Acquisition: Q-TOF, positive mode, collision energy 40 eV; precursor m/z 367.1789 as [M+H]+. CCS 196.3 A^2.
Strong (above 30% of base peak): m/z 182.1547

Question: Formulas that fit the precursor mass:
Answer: C19H27ClN2O3 (+1.6 ppm), C15H28F2N4S2 (-2.0 ppm), C14H27FN4O4S (-5.7 ppm), C18H24F2N4S (+7.2 ppm); 65 CHNOPSFCl formulas within 10 ppm
Question: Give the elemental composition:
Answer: C19H27ClN2O3
Question: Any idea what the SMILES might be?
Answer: COc1ccc(Cl)cc1NC(=O)C(C)N1CCC2(CCOCC2)CC1
